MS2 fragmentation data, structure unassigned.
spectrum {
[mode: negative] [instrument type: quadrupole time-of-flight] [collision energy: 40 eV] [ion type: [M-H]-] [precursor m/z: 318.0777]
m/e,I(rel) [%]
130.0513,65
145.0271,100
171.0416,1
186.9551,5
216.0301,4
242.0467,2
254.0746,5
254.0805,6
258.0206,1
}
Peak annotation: 254.0805 C13H11F3NO-, 145.0271 C7H4F3-. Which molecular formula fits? C14H16F3NO2S. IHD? 6. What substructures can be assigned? amide, benzene ring, trifluoromethyl. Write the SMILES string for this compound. CS(=O)C1(CNC(=O)c2cccc(C(F)(F)F)c2)CCC1.
